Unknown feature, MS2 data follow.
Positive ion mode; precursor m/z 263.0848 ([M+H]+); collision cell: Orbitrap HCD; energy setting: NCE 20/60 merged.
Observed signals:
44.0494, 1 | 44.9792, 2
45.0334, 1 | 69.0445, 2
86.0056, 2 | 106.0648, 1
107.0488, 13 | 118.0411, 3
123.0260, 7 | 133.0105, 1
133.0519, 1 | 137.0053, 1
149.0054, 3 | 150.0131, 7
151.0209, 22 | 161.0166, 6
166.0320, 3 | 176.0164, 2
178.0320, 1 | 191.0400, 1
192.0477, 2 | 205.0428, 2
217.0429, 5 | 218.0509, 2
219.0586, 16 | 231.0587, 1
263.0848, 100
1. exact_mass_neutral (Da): 262.0776
2. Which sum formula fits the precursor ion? C13H15N2O2S+
3. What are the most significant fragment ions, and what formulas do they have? 219.0586 C11H11N2OS+, 217.0429 C11H9N2OS+, 161.0166 C8H5N2S+
4. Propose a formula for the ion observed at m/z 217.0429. C11H9N2OS+
5. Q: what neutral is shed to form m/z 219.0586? C2H4O
6. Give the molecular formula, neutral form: C13H14N2O2S
7. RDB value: 8
8. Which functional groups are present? phenol, aniline nitrogen, benzene ring, morpholine, thiazole
9. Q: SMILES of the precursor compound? Oc1ccc(-c2csc(N3CCOCC3)n2)cc1
